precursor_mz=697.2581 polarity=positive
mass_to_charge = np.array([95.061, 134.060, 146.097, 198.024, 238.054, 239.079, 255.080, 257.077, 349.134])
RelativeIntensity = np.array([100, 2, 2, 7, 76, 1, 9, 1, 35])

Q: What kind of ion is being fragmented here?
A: [2M+H]+
Q: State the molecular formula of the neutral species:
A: C16H20N4O3S
Q: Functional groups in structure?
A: amide, sulfonamide, benzene ring, imidazole
Q: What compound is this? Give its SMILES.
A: Cc1ccc(S(=O)(=O)NC2CC2)cc1C(=O)NC(C)c1ncc[nH]1
Q: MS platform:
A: Bruker timsTOF Pro 2
Q: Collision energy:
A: 60 eV
Q: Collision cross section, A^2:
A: 242.5
